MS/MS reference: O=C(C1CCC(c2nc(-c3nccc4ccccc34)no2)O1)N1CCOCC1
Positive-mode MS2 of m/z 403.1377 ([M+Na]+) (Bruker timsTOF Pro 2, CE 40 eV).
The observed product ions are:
# m/z (Th) | Relative
69.0352 | 94
70.0298 | 53
88.0757 | 297
156.1016 | 999
158.1036 | 54
164.0673 | 34
184.0971 | 410
184.1037 | 56
192.0547 | 59
206.0784 | 87
403.1359 | 68
CCS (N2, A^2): 194.5
